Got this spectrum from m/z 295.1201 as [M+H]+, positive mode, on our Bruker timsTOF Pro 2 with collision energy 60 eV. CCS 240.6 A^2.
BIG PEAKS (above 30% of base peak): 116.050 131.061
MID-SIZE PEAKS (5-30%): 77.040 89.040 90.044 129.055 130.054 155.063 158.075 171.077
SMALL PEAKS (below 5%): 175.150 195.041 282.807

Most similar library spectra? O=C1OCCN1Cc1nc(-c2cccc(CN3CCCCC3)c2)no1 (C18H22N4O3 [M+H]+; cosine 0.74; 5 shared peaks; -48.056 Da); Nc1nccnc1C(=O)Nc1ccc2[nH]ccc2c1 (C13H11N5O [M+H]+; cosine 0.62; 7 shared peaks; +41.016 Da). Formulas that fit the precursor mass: C13H15FN4O3 (0.0 ppm), C16H14N4O2 (+3.9 ppm), C8H18N6O4S (+6.1 ppm), C12H20ClFN2O3 (-6.2 ppm), C15H18O6 (+8.4 ppm); 34 CHNOPSFCl formulas within 10 ppm. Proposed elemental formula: C16H14N4O2. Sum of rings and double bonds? 12. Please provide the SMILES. Cc1noc(C)c1Cc1nc(-c2ccc3[nH]ccc3c2)no1.
